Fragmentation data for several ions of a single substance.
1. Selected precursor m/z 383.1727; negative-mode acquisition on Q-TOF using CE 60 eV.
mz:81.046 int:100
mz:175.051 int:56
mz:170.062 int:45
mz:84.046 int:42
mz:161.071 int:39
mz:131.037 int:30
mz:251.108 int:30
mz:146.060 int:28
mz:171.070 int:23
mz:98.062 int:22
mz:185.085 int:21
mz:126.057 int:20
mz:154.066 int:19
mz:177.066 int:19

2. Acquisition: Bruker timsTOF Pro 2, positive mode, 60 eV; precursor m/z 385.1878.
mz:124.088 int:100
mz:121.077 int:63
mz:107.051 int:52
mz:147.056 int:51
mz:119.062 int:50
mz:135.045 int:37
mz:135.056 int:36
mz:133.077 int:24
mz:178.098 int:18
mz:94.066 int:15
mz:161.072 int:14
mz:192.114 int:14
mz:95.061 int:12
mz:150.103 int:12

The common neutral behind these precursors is 384.1800 from 383.1727 as [M-H]-, 384.1805 from 385.1878 as [M+H]+.
FORMULA	C20H24N4O4
FRAGMENTS	from the [M-H]- precursor, 175.051 C9H7N2O2-, 170.062 C11H8NO-, 161.071 C9H9N2O-, 84.046 C4H6NO-, 81.046 C4H5N2-
NAME	4-({N-methyl-1-[1-methyl-2-(1-methyl-1H-pyrazol-4-yl)-6-oxopiperidin-3-yl]formamido}methyl)benzoic acid
SMILES	CN(Cc1ccc(C(=O)O)cc1)C(=O)C1CCC(=O)N(C)C1c1cnn(C)c1
